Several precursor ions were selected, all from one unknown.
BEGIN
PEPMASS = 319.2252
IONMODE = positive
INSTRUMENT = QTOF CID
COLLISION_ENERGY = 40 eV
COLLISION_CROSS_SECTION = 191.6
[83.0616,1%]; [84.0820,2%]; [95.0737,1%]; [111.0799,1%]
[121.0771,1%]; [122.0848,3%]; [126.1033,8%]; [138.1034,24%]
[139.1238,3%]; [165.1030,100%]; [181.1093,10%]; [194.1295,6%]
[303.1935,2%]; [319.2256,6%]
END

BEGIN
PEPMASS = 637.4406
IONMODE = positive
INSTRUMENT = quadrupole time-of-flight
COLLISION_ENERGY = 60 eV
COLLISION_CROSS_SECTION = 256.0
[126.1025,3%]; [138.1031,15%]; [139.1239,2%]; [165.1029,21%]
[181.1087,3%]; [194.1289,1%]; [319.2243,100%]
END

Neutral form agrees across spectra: 318.2179 from 319.2252 as [M+H]+, 318.2167 from 637.4406 as [2M+H]+.
Formula	C16H26N6O
Fragments	from the [M+H]+ precursor, 194.1295 C10H16N3O+, 181.1093 C8H13N4O+, 165.1030 C9H13N2O+, 138.1034 C7H12N3+, 126.1033 C6H12N3+
Smiles	CC(C)c1nnc(CNC(=O)c2cc(C(C)(C)C)nn2C)n1C
